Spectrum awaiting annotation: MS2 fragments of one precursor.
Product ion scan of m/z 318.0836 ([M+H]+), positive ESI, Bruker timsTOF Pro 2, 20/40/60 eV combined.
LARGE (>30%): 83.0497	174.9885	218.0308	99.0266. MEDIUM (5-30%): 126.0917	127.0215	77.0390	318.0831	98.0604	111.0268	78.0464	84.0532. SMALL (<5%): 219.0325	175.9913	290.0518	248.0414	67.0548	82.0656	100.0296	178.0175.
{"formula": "C13H19NO4S2", "smiles": "N1(S(=O)(=O)c2ccc(CC)s2)CCOCC12CCOC2"}
